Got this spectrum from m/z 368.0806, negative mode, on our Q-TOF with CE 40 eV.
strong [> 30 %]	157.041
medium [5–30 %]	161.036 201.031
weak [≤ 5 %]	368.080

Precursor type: [M-H]-
Formula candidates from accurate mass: C19H16ClN3O3 (-0.4 ppm), C9H13F6N5O4 (+1.9 ppm), C17H21ClNO4P (-4.9 ppm); 122 CHNOPSFCl formulas within 10 ppm
Determine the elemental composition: C19H16ClN3O3
Fragment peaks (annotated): 201.031 C10H5N2O3-; 161.036 C8H5N2O2-; 157.041 C9H5N2O-
Which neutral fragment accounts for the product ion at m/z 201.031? C9H10ClN
From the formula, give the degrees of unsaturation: 13
Resolved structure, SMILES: O=C(Cn1c(=O)[nH]c2ccccc2c1=O)N1CCc2ccc(Cl)cc2C1
Library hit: 3-[2-(7-chloro-1,2,3,4-tetrahydroisoquinolin-2-yl)-2-oxoethyl]-1,2,3,4-tetrahydroquinazoline-2,4-dione
